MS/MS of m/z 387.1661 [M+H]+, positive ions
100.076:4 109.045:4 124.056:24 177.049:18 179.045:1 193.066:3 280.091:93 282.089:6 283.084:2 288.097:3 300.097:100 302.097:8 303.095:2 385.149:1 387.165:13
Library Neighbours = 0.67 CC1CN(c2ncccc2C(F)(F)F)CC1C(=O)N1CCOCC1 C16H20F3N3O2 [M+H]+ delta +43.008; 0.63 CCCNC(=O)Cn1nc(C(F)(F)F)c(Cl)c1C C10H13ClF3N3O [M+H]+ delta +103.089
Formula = C20H23FN4OS
Fragments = 300.097 C16H15FN3S+; 288.097 C15H15FN3S+; 124.056 C7H7FN+; 109.045 C7H6F+; 100.076 C5H10NO+
Groups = tertiary amine; benzene ring; morpholine; thiophene; pyrimidine; aryl fluoride
Smiles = Cc1sc2nc(CN3CCOCC3)nc(NCc3ccccc3F)c2c1C
Instrument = Bruker timsTOF Pro 2
Collision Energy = 40 eV
Ccs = 193.3
